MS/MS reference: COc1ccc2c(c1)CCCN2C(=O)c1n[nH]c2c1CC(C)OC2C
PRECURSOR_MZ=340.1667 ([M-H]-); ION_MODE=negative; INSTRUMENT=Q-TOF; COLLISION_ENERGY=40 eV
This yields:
91.0192;63
105.0468;90
106.0531;130
134.0485;841
146.0608;1000
147.0689;577
150.0657;38
220.0743;42
252.1175;47
281.1159;170
296.1376;531
296.1496;89
Ion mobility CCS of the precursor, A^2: 191.4
